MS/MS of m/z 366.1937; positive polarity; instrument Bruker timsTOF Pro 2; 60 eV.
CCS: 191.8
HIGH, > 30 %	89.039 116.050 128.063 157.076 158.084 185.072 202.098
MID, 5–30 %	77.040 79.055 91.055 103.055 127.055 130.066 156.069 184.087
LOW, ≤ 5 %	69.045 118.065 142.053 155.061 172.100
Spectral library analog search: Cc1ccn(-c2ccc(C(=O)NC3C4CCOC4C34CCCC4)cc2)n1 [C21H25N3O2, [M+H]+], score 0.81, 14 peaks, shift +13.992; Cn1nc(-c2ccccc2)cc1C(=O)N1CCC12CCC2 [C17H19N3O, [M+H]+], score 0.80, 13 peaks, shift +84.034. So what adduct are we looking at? [M+H]+. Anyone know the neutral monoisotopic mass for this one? 365.1852. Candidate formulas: C12H25ClFN9O (+2.6 ppm), C20H23N5O2 (+3.4 ppm), C19H27NO6 (+7.1 ppm); 39 CHNOPSFCl formulas within 10 ppm. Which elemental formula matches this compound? C20H23N5O2. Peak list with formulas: 202.098 C11H12N3O+, 185.072 C11H9N2O+, 158.084 C10H10N2+, 157.076 C10H9N2+, 116.050 C8H6N+. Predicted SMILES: Cc1nnc2ccc(C(=O)NC3CC(Cn4cccn4)CC3O)cc2c1C.
